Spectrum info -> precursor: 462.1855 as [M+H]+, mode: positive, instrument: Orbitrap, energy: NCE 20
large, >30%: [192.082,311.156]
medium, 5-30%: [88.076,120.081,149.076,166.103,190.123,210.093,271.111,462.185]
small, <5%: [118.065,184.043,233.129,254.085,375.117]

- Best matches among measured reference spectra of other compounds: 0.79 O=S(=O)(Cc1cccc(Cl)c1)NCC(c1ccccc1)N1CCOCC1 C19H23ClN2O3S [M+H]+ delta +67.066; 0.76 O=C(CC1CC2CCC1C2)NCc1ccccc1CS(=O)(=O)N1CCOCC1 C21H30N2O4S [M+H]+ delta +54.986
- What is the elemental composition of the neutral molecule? C23H28FN3O4S
- Key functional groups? sulfonamide, urea, benzene ring, morpholine, pyrrolidine, aryl fluoride
- Please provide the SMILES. O=C(NCc1ccccc1CS(=O)(=O)N1CCOCC1)N1CCCC1c1ccc(F)cc1
